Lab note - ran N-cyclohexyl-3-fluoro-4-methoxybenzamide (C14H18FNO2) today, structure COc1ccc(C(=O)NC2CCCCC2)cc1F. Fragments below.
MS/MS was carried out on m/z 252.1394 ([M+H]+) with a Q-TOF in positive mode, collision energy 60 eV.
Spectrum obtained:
intense: [77.0386, 95.0295, 110.0168, 112.0324]
moderate: [74.0150, 75.0230, 82.0211, 83.0292, 84.0370, 92.0262, 97.0451, 125.0401, 127.0558, 153.0360]
faint: [109.0323, 137.0268]
CCS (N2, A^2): 160.3
